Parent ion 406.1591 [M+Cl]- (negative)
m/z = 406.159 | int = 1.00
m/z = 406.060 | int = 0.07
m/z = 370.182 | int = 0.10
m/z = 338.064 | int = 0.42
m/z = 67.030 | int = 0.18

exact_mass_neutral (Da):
371.1897
Candidate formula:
C22H26FNO3
What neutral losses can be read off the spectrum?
ClH (hydrogen chloride) to 370.182
Structure, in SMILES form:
Cc1cc(C)cc(C(O)CNC(=O)C2(c3ccc(F)cc3)CCOCC2)c1
MS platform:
Orbitrap ID-X
Energy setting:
stepped or merged NCE 15/20/60
